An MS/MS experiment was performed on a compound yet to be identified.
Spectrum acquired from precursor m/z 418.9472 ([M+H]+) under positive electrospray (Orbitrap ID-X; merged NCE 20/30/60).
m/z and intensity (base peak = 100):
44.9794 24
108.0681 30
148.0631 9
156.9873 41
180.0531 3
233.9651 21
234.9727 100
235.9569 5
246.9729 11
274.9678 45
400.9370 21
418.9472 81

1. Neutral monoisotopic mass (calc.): 417.9404
2. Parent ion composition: C14H13ClIN2OS+
3. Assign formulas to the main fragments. 400.9370 C14H11ClIN2S+, 274.9678 C8H8IN2O+, 156.9873 C7H6ClS+, 148.0631 C8H8N2O+, 108.0681 C6H8N2+, 44.9794 CHS+
4. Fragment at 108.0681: C6H8N2+
5. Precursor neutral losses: H2O (water) to 400.9370
6. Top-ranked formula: C14H12ClIN2OS
7. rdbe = 9
8. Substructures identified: amide, thioether, benzene ring, pyridine, aryl chloride
9. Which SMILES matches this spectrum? Cc1cc(I)cnc1NC(=O)CSc1ccc(Cl)cc1
